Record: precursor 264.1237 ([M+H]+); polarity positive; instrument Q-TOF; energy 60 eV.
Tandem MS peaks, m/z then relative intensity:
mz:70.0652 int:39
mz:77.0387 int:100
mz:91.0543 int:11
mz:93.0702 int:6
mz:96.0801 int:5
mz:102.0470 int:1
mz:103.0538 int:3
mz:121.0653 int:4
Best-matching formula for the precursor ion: C14H18NO4+. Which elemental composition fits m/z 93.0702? C7H9+. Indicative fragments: 77.0387 = phenyl; 70.0652 = pyrrolinium (proline/pyrrolidine immonium). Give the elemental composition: C14H17NO4. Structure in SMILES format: C1CCN(C(=O)C(C)Oc2ccccc2)C1C(=O)O.
